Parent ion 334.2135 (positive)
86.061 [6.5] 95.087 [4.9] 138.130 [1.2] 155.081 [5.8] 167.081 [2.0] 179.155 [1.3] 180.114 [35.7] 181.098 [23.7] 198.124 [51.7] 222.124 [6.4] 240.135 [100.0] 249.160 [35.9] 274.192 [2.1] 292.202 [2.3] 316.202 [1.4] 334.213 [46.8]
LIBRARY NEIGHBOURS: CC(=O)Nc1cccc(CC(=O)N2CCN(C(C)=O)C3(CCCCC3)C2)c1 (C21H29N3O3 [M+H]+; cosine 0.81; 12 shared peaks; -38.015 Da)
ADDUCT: [M+H]+
FORMULA: C18H27N3O3
PRECURSOR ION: C18H28N3O3+
RDBE: 7
SMILES: CC(=O)N1CCN(C(=O)c2cc(C(C)C)on2)CC12CCCCC2
INSTRUMENT: Bruker timsTOF Pro 2
COLLISION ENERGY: 20 eV
CCS: 182.0
